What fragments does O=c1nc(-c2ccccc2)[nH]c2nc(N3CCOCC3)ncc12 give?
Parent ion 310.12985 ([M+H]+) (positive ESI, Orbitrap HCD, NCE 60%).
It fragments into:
68.01294:92 69.04459:42 95.02381:828 103.05405:78 104.04933:163 120.01913:43 121.03948:57 122.03475:44 136.05046:71 146.03485:83 163.06135:252 188.05673:46[C8H6N5O+] 207.08773:88 224.08185:114 225.07716:113[C12H9N4O+] 239.09274:174 240.08800:70[C12H10N5O+] 266.10367:999[C14H12N5O+] 310.12993:127[C16H16N5O2+]
